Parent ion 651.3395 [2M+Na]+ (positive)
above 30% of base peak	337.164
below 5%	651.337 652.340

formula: C17H22N4O2
fragments: 337.164 C17H22N4NaO2+
instrument: Bruker timsTOF Pro 2
collision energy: stepped 20/40/60 eV
ccs: 255.7
